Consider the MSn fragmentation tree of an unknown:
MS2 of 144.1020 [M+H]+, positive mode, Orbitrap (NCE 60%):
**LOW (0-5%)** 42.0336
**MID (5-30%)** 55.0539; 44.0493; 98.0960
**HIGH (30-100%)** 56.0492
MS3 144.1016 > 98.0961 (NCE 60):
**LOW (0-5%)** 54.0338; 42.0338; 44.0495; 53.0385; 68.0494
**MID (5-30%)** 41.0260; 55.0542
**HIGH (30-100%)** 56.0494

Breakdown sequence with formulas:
C7H14NO2+ -(CH2O2)-> C6H12N+
MolecularFormula: C7H13NO2. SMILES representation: CC1CN(C(C)C(=O)O)C1.
